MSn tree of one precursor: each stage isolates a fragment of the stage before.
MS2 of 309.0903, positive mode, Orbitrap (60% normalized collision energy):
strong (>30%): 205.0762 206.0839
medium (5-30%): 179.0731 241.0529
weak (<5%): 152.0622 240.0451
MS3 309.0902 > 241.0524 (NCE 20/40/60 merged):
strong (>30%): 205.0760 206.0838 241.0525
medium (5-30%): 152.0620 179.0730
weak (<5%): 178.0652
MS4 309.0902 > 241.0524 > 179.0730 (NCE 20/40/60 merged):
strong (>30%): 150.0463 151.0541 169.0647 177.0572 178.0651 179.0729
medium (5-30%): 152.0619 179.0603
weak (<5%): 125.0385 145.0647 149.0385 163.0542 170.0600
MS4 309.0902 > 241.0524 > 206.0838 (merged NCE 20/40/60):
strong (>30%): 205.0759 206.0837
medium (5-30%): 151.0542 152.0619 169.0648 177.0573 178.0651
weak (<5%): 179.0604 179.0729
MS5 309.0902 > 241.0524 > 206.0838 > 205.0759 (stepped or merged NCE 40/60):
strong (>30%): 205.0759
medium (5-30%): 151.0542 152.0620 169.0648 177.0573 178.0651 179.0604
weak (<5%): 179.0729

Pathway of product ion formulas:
C17H14ClN4+ -(C3H4N2)-> C14H10ClN2+ -(Cl)-> C14H10N2+ -(H)-> C14H9N2+
ADDUCT	[M+H]+
FORMULA	C17H13ClN4
CLASS	Benzimidazoles
SMILES	Clc1cccc(C(c2ccc3nc[nH]c3c2)n2ccnc2)c1
NAME	Liarozole
